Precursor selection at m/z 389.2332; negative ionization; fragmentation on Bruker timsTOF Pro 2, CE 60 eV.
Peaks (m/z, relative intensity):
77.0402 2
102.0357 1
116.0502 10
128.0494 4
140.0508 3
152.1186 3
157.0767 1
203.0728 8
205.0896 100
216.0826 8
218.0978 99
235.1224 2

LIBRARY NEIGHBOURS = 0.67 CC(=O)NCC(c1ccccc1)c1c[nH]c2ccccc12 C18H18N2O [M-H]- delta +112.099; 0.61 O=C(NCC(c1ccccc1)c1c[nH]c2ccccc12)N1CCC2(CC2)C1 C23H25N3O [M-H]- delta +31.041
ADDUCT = [M-H]-
FORMULA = C24H30N4O
SMILES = O=C(NCCCN1CCCC1)NCC(c1ccccc1)c1c[nH]c2ccccc12
NAME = 1-[2-(1H-indol-3-yl)-2-phenylethyl]-3-[3-(pyrrolidin-1-yl)propyl]urea
